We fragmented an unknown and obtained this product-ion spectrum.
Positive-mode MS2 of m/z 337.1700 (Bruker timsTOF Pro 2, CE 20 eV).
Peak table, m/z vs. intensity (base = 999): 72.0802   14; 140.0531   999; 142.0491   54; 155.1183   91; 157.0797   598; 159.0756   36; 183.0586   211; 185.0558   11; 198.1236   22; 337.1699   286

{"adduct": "[M+H]+", "formula": "C16H24N4O2S", "smiles": "C(C)(NC(=O)NCC1CC(=O)N(C2CC2)C1)c1ncc(CC)s1"}
